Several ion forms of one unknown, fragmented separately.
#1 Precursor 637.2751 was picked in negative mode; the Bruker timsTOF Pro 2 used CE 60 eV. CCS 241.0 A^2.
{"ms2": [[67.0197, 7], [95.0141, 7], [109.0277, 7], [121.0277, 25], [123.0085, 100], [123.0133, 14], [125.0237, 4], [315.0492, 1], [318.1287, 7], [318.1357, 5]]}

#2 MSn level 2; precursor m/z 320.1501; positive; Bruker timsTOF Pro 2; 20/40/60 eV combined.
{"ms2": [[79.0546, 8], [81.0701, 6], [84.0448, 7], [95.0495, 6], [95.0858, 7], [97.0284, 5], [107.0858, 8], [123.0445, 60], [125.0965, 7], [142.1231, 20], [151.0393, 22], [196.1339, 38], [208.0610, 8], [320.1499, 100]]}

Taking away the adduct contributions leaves 319.1412 from 637.2751 as [2M-H]-, 319.1428 from 320.1501 as [M+H]+.
{"formula": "C17H21NO5", "fragments": "from the [2M-H]- precursor, 123.0085 C6H3O3-; 121.0277 C7H5O2-; 109.0277 C6H5O2-; 95.0141 C5H3O2-; 67.0197 C4H3O-", "smiles": "O=C(C1COc2ccc(O)cc2O1)N1CC(C2CCOCC2)C1"}
